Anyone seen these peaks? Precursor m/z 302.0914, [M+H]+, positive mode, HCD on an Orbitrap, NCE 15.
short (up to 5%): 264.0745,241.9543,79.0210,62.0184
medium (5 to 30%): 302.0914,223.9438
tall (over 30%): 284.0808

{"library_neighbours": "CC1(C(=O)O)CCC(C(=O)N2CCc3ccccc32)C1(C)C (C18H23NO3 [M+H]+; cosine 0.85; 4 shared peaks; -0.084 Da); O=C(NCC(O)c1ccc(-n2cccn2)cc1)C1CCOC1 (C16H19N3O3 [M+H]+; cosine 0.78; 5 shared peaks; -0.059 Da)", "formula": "C13H11F4N3O", "rdbe": "8"}
